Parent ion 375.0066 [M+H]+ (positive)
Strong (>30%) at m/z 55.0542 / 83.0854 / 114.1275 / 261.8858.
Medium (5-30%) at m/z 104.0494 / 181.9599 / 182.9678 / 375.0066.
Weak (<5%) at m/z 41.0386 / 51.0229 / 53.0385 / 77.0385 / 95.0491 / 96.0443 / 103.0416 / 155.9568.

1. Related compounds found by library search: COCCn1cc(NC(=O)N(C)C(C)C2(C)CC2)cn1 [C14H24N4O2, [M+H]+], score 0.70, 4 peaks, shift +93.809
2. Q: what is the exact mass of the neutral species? 373.9993
3. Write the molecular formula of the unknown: C14H20Br2N2
4. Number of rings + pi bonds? 5
5. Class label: Benzenoids > Benzene and substituted derivatives > Phenylmethylamines
6. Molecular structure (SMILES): CN(Cc1cc(Br)cc(Br)c1N)C1CCCCC1
7. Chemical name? bromhexine
8. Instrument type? Orbitrap ID-X, MSn scans merged into one pseudo-MS2
9. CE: NCE 20/30/40/60 merged
